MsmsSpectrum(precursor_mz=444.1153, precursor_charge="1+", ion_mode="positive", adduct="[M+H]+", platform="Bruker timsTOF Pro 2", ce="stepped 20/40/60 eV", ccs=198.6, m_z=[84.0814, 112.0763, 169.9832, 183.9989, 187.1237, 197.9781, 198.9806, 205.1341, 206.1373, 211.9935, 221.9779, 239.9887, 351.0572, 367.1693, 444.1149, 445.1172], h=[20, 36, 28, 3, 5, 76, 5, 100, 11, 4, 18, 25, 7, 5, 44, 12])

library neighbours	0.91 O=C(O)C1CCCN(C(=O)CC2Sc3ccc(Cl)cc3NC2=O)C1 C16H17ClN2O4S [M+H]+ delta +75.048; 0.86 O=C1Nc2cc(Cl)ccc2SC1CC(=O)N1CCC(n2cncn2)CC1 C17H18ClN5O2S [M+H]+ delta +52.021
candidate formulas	C17H25ClF3N3OS2 (+0.1 ppm), C22H22ClN3O3S (+2.2 ppm), C12H22FN7O6S2 (+5.2 ppm), C18H18ClN9OS (+8.3 ppm), C20H15F2N5O5 (+8.8 ppm); 280 CHNOPSFCl formulas within 10 ppm
formula	C22H22ClN3O3S
rdbe	13
name	1-[2-(6-chloro-3-oxo-3,4-dihydro-2H-1,4-benzothiazin-2-yl)acetyl]-N-phenylpiperidine-3-carboxamide
smiles	N1(C(=O)CC2Sc3ccc(Cl)cc3NC2=O)CCCC(C(=O)Nc2ccccc2)C1
